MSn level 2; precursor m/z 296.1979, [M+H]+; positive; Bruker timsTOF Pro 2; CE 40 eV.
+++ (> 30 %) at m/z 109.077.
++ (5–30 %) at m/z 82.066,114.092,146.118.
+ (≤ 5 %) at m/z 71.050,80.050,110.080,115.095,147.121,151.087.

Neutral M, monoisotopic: 295.1896. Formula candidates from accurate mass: C12H26FN3O4 (-0.4 ppm), C15H25N3O3 (+3.5 ppm), C13H27F2N3S (+4.2 ppm), C9H26N7O2P (+7.0 ppm), C15H28ClF2N (+9.4 ppm); 14 CHNOPSFCl formulas within 10 ppm. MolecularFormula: C15H25N3O3. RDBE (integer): 5. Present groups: amide; methoxy; pyrrolidine; pyrazole. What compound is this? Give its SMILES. C(OC)C1CC(OC)CN1C(=O)CCc1cnn(C)c1C.
